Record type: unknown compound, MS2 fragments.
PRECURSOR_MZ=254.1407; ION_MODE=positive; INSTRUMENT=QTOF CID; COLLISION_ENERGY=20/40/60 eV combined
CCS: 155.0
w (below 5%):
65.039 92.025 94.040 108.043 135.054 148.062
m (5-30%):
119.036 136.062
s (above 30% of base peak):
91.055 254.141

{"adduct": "[M+H]+", "formula": "C14H15N5", "smiles": "c1ccc(CCCNc2ncnc3[nH]cnc23)cc1", "name": "N-(3-phenylpropyl)-9H-purin-6-amine"}
